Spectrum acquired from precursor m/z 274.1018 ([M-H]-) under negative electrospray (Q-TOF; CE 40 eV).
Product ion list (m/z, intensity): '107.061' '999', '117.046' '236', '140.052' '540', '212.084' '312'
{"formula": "C14H17N3OS", "rdbe": "8", "smiles": "CCN(Cc1cccs1)C(=O)c1cc(C2CC2)[nH]n1"}
